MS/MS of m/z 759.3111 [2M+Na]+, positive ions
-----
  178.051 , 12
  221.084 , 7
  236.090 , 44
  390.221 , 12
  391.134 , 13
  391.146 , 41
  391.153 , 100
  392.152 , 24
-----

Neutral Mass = 368.1597
Formula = C18H20N6O3
Groups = amide; alcohol; pyridine; pyrrolidine; pyrazole
Smiles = CC(=O)N1CC(O)CC1c1nc(-c2ccc(-n3nc(C)cc3C)nc2)no1
Instrument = Bruker timsTOF Pro 2
Collision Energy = 40 eV
Ccs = 264.8
